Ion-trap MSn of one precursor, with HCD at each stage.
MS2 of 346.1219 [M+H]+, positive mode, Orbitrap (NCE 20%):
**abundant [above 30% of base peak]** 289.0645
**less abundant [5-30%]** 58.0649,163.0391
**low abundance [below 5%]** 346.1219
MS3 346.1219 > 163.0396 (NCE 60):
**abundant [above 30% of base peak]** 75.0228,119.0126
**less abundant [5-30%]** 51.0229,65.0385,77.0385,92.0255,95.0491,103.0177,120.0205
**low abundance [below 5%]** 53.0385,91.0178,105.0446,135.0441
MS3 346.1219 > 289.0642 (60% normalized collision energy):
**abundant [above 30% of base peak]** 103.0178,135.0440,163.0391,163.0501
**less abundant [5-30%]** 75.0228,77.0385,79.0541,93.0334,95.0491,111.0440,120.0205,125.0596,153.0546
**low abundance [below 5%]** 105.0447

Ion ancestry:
C17H20N3O3S+ -(C8H13N3S)-> C9H7O3+
C17H20N3O3S+ -(C3H7N)-> C14H13N2O3S+
formula: C17H19N3O3S
name: METHYL 4-({5-ETHYL-4H,5H,6H,7H-[1,3]THIAZOLO[5,4-C]PYRIDIN-2-YL}CARBAMOYL)BENZOATE
smiles: CCN1CCc2nc(NC(=O)c3ccc(C(=O)OC)cc3)sc2C1
